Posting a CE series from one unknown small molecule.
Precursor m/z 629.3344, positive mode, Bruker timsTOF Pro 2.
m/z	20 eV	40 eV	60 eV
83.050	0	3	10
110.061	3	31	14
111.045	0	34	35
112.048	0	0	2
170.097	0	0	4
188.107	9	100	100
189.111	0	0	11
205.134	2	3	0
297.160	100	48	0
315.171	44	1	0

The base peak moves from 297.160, C18H21N2O2+, at the lowest energy to 188.107, C12H14NO+, at the highest.
{"adduct": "[2M+H]+", "formula": "C18H22N2O3", "smiles": "N(Cc1ccc(CO)o1)C(C)c1cccc(N2CCCC2=O)c1"}
